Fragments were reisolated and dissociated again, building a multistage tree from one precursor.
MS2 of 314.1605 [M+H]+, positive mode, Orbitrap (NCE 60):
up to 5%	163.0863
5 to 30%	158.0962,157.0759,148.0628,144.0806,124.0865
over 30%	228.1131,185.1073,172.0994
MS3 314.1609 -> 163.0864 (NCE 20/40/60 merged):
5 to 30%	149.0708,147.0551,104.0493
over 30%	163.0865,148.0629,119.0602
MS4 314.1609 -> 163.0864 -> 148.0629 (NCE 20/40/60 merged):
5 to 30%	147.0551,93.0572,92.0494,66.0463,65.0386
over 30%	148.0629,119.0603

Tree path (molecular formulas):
C16H20N5O2+ -(C7H9N3O)-> C9H11N2O+ -(CH3)-> C8H8N2O+
Formula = C16H19N5O2
Smiles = Cn1nccc1-c1ccc(CCNC(=O)N2CCNC2=O)cc1
